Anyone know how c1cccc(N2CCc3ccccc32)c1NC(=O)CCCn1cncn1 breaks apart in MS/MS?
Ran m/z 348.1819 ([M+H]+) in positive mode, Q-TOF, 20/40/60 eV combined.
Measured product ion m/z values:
348.182 <34%>, 279.150 <100%>, 261.139 <10%>, 233.108 <6%>, 232.100 <3%>, 220.100 <31%>, 219.092 <41%>, 209.108 <28%>, 194.097 <3%>, 138.067 <22%>, 110.072 <6%>, 71.050 <7%>
Collision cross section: 183.3
